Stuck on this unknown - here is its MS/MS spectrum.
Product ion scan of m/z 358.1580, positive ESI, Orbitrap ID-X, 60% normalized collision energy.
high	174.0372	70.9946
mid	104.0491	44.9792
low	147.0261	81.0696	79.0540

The [M+H]+ assignment implies a neutral mass of 358.1580 - 1.0073 = 357.1507 Da.
Accurate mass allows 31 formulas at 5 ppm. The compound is C19H23N3O2S (-1.0 ppm, 10 rings plus double bonds).
Which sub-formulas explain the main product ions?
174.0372 C10H8NS+, loss of C9H16N2O2
104.0491 C7H6N+, loss of C12H18N2O2S
79.0540 C6H7+, loss of C13H17N3O2S
Fragment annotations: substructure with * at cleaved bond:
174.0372 *Cc1csc(-c2ccccc2)n1
79.0540 *c1ccccc1
Structure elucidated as O=C(NCc1csc(-c2ccccc2)n1)NC1CCCC2OCCC12; its formula is C19H23N3O2S.
FYI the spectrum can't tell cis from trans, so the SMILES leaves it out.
